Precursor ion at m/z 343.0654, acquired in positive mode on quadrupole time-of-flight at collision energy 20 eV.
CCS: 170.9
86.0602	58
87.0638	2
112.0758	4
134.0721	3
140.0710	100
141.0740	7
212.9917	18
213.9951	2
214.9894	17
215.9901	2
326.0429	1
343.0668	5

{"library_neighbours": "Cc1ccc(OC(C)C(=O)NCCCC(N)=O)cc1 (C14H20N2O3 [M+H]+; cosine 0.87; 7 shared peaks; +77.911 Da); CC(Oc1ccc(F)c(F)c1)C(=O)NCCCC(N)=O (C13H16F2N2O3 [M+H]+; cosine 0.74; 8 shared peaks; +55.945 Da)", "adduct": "[M+H]+", "formula": "C14H19BrN2O3", "name": "4-[2-(2-bromo-4-methylphenoxy)propanamido]butanamide", "smiles": "Cc1ccc(OC(C)C(=O)NCCCC(N)=O)c(Br)c1"}
